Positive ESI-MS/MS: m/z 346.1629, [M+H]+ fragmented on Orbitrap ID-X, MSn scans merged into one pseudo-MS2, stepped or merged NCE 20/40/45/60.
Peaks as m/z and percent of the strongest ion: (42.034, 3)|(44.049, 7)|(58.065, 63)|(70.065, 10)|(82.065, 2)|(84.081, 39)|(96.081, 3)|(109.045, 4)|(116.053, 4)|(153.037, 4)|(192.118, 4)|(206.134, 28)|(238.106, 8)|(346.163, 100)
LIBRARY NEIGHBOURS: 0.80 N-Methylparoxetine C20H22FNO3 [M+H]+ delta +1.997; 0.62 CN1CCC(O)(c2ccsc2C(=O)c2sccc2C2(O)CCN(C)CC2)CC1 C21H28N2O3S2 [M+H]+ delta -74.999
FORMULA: C20H24FNOS
DIAGNOSTIC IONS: 109.045 = fluorobenzyl; 84.081 = tetrahydropyridinium (piperidine type)
GROUPS: methoxy, tertiary amine, thioether, benzene ring, piperidine, aryl fluoride
SMILES: COc1ccc(SCC2CN(C)CCC2c2ccc(F)cc2)cc1
